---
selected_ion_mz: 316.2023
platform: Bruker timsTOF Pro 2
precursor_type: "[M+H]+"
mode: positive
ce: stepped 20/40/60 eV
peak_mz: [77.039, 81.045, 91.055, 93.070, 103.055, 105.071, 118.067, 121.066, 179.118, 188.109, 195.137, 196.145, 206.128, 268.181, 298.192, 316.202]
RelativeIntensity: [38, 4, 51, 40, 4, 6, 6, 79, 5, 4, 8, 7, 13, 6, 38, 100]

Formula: C18H25N3O2
Smiles: CC(C)n1cc(C2OCCC2NCc2ccc(CO)cc2)cn1
